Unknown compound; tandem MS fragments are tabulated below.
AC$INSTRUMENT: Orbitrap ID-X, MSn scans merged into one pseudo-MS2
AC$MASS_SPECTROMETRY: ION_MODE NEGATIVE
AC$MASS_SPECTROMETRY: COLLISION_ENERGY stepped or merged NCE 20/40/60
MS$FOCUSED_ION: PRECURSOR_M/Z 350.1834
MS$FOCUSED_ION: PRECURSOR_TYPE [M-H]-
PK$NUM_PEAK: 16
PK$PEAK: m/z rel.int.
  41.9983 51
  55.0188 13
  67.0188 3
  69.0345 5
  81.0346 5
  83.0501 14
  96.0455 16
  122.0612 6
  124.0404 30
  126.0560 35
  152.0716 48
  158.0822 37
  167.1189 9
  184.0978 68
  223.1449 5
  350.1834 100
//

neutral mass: 351.1907
fragments: 184.0978 C9H14NO3-, 158.0822 C7H12NO3-, 152.0716 C8H10NO2-, 126.0560 C6H8NO2-, 41.9983 CNO-
formula: C16H25N5O4
rdbe: 7
smiles: COC1(C(=O)NC2CCN(C(=O)c3cn[nH]n3)C(C)C2)CCCOC1
